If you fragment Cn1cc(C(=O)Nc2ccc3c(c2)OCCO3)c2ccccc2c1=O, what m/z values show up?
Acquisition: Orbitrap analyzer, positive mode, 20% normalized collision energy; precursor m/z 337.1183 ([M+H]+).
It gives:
160.0758 / 1.00 "C10H10NO+"
186.0552 / 0.89 "C11H8NO2+"
337.1186 / 0.77 "C19H17N2O4+"
